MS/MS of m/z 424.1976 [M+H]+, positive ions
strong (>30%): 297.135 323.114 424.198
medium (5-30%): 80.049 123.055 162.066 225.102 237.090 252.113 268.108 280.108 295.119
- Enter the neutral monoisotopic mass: 423.1907
- Formulas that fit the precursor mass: C22H25N5O4 (-0.8 ppm), C16H30ClN5O6 (+4.4 ppm), C25H24F3N3 (-4.5 ppm); 58 CHNOPSFCl formulas within 5 ppm
- Formula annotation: C22H25N5O4
- Which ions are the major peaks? 323.114 C17H15N4O3+, 297.135 C16H17N4O2+, 295.119 C16H15N4O2+, 280.108 C16H14N3O2+, 268.108 C15H14N3O2+, 252.113 C15H14N3O+, 123.055 C6H7N2O+, 80.049 C5H6N+
- Top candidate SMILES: COc1ccc(-c2cc3nc4c(c(=O)n3[nH]2)CCN(C(=O)NCC2CCCO2)C4)cc1
- MS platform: Orbitrap ID-X, MSn scans merged into one pseudo-MS2
- Collision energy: merged NCE 20/30/40/60
